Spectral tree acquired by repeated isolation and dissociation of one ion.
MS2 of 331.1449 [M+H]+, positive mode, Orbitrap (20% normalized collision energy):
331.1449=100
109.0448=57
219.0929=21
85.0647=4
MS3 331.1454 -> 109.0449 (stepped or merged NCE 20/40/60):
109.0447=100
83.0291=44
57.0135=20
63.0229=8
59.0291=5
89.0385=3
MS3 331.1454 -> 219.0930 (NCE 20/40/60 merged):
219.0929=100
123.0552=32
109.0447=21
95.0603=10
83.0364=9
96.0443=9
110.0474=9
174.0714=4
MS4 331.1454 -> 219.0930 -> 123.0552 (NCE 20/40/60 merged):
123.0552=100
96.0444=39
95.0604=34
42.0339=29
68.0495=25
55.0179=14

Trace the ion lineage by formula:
C18H20FN2O3+ -(C11H14N2O3)-> C7H6F+
C18H20FN2O3+ -(C6H8O2)-> C12H12FN2O+ -(C6H5F)-> C6H7N2O+
{"formula": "C18H19FN2O3", "smiles": "c1cc(=O)n(Cc2cccc(F)c2)cc1NC(=O)C1CCCOC1"}
